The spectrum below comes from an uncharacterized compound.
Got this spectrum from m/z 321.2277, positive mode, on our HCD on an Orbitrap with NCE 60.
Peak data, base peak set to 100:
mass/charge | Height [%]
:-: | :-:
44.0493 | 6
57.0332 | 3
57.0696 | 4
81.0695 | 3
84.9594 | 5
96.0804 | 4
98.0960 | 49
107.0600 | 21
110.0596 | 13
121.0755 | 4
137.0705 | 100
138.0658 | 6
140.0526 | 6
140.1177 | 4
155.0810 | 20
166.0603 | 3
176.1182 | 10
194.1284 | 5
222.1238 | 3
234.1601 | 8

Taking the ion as [M+H]+, the neutral mass is 321.2277 - 1.0073 = 320.2204 Da.
Even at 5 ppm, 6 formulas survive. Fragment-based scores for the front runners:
C12H29ClN8 +0.2 ppm, 30%
C10H25FN10O +2.3 ppm, 31%
C17H28N4O2 -2.5 ppm, 91%
C10H28N10S -4.6 ppm, 28%
C17H28N4O2 accounts for the largest share of fragment intensity and is selected (-2.5 ppm, RDBE 6).
How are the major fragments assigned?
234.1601 C13H20N3O+, loss of morpholine (C4H9NO)
176.1182 C10H14N3+, loss of C7H15NO2
138.0658 C6H8N3O+, loss of C11H21NO
137.0705 C7H9N2O+, loss of C10H20N2O
110.0596 C6H8NO+, loss of C11H21N3O
107.0600 C6H7N2+, loss of C11H22N2O2
98.0960 C6H12N+, loss of C11H17N3O2
Bond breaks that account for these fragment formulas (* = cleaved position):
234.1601 *CC1CCCCN1Cc1n[nH]c2c1COCC2
137.0705 *Cc1n[nH]c2c1COCC2
110.0596 *C(*)CN1CCOCC1
Taken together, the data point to C1CCCC(CN2CCOCC2)N1Cc1n[nH]c2c1COCC2 (C17H28N4O2).
